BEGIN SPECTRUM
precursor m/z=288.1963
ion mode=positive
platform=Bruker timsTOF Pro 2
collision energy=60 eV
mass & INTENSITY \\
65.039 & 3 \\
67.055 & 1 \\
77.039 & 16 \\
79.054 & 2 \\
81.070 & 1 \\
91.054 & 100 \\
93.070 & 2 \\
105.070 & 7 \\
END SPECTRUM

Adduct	[M+H]+
Formula	C18H25NO2
Smiles	C1C(C(=O)NC(C)(CC)c2ccccc2)C12CCOCC2
